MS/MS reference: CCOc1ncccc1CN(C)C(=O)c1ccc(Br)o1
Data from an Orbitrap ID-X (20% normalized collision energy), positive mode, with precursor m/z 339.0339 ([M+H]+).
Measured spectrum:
mz:108.044 | intensity:1000
mz:136.076 | intensity:202
mz:203.966 | intensity:37
mz:231.997 | intensity:62
mz:339.034 | intensity:159
